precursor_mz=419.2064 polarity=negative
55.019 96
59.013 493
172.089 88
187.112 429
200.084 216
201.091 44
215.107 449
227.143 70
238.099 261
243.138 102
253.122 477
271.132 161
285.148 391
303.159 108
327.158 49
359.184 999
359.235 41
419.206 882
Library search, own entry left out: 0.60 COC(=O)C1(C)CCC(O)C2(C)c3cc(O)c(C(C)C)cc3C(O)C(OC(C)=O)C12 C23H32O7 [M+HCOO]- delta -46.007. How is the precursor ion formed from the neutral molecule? [M-H]-. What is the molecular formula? C23H32O7. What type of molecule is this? Diterpenoids. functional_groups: ester; phenol; alcohol; methoxy; benzene ring. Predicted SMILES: COC(=O)C1(C)CCC(O)C2(C)c3c(O)cc(C(C)C)cc3C(O)C(OC(C)=O)C12. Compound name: Methyl 6-(acetyloxy)-1,7,11-trihydroxyabieta-8(14),9(11),12-trien-18-oate. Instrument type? Orbitrap ID-X. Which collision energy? merged NCE 20/30/60.
